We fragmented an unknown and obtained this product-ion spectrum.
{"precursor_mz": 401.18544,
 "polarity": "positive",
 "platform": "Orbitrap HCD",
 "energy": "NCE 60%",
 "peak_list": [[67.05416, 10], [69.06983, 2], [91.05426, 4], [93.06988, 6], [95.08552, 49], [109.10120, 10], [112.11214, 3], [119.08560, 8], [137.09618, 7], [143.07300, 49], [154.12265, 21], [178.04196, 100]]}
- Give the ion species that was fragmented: [M+H]+
- Top-ranked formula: C20H25ClN6O
- SMILES: O=C(CC1(Cn2cnnn2)CCCCC1)NCCc1c[nH]c2ccc(Cl)cc12
